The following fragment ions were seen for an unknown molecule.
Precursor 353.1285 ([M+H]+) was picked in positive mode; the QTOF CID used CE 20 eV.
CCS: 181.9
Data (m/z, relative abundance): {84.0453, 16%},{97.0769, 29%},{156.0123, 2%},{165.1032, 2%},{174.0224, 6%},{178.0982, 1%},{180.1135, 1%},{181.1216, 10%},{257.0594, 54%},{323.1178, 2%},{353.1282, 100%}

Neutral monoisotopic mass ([M+H]+): 353.1285 - 1.0073 = 352.1212 Da
Of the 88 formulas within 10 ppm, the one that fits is C15H20N4O4S (+2.0 ppm, RDBE 8).
Fragment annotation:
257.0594 C10H13N2O4S+, loss of C5H8N2
174.0224 C6H8NO3S+, loss of C9H13N3O
97.0769 C5H9N2+, loss of C10H12N2O4S
84.0453 C4H6NO+, loss of C11H15N3O3S
Identified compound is N-[(2R,3S)-2-(1,5-dimethyl-1H-pyrazol-4-yl)oxolan-3-yl]-5-methoxypyridine-3-sulfonamide; C15H20N4O4S; COc1cncc(S(=O)(=O)NC2CCOC2c2cnn(C)c2C)c1
